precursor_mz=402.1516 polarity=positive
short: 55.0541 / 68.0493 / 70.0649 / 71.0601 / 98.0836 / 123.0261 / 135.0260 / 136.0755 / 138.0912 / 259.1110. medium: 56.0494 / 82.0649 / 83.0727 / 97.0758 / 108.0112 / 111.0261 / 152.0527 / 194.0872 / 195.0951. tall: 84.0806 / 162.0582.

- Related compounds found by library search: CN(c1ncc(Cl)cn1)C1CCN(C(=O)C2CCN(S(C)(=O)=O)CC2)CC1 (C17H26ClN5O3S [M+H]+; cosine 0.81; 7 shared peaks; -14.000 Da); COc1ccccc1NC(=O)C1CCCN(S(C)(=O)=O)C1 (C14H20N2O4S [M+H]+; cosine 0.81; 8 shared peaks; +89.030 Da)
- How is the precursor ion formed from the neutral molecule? [M+H]+
- What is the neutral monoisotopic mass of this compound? 401.1443
- Based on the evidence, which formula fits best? C17H27N3O4S2
- Major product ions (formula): 162.0582 C6H12NO2S+, 108.0112 C2H6NO2S+, 84.0806 C5H10N+
- Interpret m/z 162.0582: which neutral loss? C11H16N2O2S
- Equivalents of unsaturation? 6
- Which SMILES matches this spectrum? CS(=O)(=O)N1CCC(C(=O)N2CCN(CC(O)c3cccs3)CC2)CC1
- Instrument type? Orbitrap ID-X
- CE: 60% (normalized)
